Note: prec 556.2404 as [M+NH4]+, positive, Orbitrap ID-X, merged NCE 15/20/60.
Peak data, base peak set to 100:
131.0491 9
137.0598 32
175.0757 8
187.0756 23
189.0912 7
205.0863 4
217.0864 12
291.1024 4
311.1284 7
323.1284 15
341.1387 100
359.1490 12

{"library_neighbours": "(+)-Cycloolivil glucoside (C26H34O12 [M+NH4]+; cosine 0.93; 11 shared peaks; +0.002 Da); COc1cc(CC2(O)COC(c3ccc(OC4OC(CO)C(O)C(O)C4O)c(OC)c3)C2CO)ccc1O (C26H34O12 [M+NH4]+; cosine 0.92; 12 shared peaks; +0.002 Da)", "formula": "C26H34O12", "precursor_ion": "C26H38NO12+", "fragments": "341.1387 C20H21O5+, 323.1284 C20H19O4+, 217.0864 C13H13O3+, 187.0756 C12H11O2+, 137.0598 C8H9O2+"}
